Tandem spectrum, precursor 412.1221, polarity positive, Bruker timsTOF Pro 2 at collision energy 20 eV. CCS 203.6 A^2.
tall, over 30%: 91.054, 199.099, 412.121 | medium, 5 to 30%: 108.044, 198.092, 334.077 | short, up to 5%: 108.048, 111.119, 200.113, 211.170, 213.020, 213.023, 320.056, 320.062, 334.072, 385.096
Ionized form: [M+H]+
Write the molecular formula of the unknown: C22H21NO5S
Proposed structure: c1cc(S(=O)(=O)Nc2ccc(OCc3ccccc3)cc2)ccc1CCC(=O)O
